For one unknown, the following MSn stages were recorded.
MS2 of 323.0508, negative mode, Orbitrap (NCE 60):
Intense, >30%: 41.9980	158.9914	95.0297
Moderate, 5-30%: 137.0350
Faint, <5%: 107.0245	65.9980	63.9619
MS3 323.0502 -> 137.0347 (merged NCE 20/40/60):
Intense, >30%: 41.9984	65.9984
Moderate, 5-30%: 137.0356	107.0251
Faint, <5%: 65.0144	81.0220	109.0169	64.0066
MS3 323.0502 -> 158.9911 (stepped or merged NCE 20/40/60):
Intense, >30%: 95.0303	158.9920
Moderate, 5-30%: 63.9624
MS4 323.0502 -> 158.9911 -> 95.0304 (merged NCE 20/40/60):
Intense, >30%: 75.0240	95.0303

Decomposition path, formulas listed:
C14H12FN2O4S- -(C8H7FO2S)-> C6H5N2O2-
ADDUCT: [M-H]-
FORMULA: C14H13FN2O4S
SMILES: Cc1cc(C(=O)N2CC(S(=O)(=O)c3ccc(F)cc3)C2)no1
